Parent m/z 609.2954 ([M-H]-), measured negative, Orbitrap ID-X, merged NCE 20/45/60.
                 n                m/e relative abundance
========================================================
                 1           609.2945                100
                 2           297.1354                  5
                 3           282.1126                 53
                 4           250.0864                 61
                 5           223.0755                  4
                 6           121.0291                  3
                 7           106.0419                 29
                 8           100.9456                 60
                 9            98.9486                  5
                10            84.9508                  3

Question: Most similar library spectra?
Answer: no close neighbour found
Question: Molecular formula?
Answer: C37H42N2O6
Question: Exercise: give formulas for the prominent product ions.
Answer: 282.1126 C17H16NO3-, 250.0864 C16H12NO2-, 223.0755 C15H11O2-, 106.0419 C7H6O-
Question: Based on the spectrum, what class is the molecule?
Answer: Organoheterocyclic compounds > Isoquinolines and derivatives > Benzylisoquinolines
Question: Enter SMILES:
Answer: COc1cc2c(cc1OC)C(Cc1ccc(O)c(Oc3cc4c(cc3OC)CCN(C)C4Cc3ccc(O)cc3)c1)N(C)CC2
Question: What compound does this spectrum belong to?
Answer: Liensinine
